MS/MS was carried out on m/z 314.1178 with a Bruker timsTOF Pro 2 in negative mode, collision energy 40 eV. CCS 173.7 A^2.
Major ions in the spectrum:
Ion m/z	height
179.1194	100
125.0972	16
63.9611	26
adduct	[M-H]-
formula	C13H21N3O4S
groups	aniline nitrogen; sulfonamide
smiles	Cc1onc(N)c1S(=O)(=O)NCC1CCOC2(CCC2)C1
name	3-amino-5-methyl-N-({5-oxaspiro[3.5]nonan-8-yl}methyl)-1,2-oxazole-4-sulfonamide
